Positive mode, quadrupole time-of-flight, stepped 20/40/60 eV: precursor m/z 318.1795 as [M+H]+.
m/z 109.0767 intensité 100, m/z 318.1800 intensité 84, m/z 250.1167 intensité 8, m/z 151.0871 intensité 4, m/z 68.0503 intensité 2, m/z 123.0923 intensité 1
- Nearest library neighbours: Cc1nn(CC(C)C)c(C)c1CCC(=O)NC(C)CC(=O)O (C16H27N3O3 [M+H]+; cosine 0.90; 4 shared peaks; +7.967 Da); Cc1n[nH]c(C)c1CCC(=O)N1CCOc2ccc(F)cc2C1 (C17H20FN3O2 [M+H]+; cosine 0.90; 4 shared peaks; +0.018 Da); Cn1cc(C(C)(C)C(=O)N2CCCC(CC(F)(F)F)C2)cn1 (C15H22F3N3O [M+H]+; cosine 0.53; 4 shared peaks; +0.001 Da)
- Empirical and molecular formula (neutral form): C15H22F3N3O
- Any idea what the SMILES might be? Cc1nn(C)cc1CCC(=O)N(CC(F)(F)F)C1CCCC1
